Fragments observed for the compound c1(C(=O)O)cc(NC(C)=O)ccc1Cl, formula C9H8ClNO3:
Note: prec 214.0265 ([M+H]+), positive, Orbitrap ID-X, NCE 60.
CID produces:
+++ (> 30 %)	43.0179 [C2H3O+]; 93.0575 [C6H7N+]; 98.9998; 126.0110 [C6H5ClN+]
++ (5–30 %)	65.0387; 90.0340 [C6H4N+]; 92.0496 [C6H6N+]; 144.0216 [C6H7ClNO+]
